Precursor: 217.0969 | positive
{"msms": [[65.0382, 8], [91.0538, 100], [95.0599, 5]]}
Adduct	[M+H]+
Neutral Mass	216.0899
Candidate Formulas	C12H12N2O2 (-1.2 ppm), C9H16ClF3 (+1.7 ppm), C7H13ClN6 (+2.8 ppm), C7H12F4N2O (+4.8 ppm)
Formula	C12H12N2O2
Fragments	95.0599 C5H7N2+, 91.0538 C7H7+
Diagnostic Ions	91.0538 = benzyl/tropylium
Name	5-benzyl-1-methyl-1H-pyrazole-4-carboxylic acid
Smiles	Cn1ncc(C(=O)O)c1Cc1ccccc1
Instrument	Orbitrap ID-X
Collision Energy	60% (normalized)
